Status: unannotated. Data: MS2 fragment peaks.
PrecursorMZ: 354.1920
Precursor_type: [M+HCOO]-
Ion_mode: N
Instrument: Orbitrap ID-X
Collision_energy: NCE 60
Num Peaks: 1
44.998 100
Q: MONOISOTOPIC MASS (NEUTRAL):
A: 309.1940
Q: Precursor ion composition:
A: C18H28NO6-
Q: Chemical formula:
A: C17H27NO4
Q: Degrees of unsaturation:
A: 5
Q: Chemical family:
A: Tetralins
Q: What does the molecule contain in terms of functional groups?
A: alcohol, secondary amine, benzene ring
Q: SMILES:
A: CC(C)(C)NCC(O)COc1cccc2c1CC(O)C(O)C2
Q: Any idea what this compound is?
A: nadolol
